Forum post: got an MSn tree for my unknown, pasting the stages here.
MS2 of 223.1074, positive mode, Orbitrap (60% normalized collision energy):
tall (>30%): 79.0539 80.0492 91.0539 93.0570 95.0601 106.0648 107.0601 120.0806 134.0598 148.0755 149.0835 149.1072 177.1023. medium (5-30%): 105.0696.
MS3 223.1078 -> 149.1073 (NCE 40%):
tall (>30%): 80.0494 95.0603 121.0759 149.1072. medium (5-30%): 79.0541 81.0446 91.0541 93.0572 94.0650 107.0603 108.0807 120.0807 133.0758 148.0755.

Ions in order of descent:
C11H15N2O3+ -(C2H2O3)-> C9H13N2+
Fragmented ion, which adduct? [M+H]+. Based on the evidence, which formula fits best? C11H14N2O3. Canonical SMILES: O=C(O)Cn1nc2c(cc1=O)CCCCC2.
